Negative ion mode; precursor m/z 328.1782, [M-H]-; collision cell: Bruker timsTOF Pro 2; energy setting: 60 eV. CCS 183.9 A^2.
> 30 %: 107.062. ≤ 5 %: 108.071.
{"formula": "C17H23N5O2", "precursor_ion": "C17H22N5O2-", "groups": "urea; pyridine; pyrazole", "smiles": "CCn1cc(C2OCCCC2NC(=O)Nc2cncc(C)c2)cn1"}
